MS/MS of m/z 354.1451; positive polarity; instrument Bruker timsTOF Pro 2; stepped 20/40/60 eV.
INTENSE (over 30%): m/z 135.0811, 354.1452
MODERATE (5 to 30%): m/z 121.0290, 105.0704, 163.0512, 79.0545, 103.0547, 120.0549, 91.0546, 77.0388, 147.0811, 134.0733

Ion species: [M+H]+
Empirical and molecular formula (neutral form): C19H19N3O4
Structure, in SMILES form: o1cnnc1-c1ccc(OCC(=O)NCCc2ccc(OC)cc2)cc1
Structure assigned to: N-[2-(4-methoxyphenyl)ethyl]-2-[4-(1,3,4-oxadiazol-2-yl)phenoxy]acetamide
